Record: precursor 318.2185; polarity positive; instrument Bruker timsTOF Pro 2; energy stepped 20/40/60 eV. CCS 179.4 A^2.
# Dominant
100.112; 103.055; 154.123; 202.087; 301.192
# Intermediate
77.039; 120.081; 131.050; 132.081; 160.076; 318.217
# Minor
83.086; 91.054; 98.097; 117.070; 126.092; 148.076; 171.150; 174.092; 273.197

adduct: [M+H]+
neutral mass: 317.2103
candidate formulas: C11H27N9S (+0.7 ppm), C18H27N3O2 (+2.8 ppm), C17H32ClNO2 (-2.9 ppm), C23H27N (-9.9 ppm); 13 CHNOPSFCl formulas within 10 ppm
formula: C18H27N3O2
fragments: 301.192 C18H25N2O2+, 103.055 C8H7+, 100.112 C6H14N+
groups: amide, primary amine, benzene ring, piperidine
smiles: CC1CCCN(C(=O)CCNC(=O)C(C)(N)c2ccccc2)C1
